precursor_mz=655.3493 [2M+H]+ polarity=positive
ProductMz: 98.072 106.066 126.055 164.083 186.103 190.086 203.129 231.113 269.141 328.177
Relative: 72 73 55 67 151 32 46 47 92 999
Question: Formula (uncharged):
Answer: C17H21N5O2
Question: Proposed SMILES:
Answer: C(=O)(NC(c1ccccc1)c1nnc(C)n1C)C1CN(C(C)=O)C1
Question: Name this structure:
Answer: 1-acetyl-N-[(4,5-dimethyl-4H-1,2,4-triazol-3-yl)(phenyl)methyl]azetidine-3-carboxamide
Question: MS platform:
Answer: Bruker timsTOF Pro 2
Question: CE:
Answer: stepped 20/40/60 eV
Question: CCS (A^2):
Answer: 244.3
